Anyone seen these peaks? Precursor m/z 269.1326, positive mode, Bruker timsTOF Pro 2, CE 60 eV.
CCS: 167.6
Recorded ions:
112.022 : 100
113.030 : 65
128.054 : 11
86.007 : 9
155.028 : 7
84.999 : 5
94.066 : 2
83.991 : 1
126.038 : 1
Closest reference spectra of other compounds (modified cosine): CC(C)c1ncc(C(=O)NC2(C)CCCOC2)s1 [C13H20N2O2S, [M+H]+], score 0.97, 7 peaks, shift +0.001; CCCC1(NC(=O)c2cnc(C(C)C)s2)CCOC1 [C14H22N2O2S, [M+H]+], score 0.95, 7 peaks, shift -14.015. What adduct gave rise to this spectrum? [M+H]+. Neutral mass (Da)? 268.1245. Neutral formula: C13H20N2O2S. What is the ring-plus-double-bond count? 5. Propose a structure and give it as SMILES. CC(C)c1ncc(C(=O)NC2CCCOCC2)s1.
